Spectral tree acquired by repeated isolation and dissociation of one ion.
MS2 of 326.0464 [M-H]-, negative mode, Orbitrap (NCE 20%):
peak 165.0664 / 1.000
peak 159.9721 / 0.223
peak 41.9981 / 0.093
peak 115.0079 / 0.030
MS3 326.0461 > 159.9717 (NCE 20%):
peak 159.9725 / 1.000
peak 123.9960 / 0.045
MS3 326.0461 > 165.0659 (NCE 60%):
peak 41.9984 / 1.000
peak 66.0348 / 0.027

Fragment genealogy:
C14H14Cl2N3O2- -(C8H10N2O2)-> C6H4Cl2N-
C14H14Cl2N3O2- -(C6H5Cl2N)-> C8H9N2O2-
- Which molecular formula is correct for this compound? C14H15Cl2N3O2
- Canonical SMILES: Cn1cccc1C(O)CNC(=O)Nc1ccc(Cl)c(Cl)c1
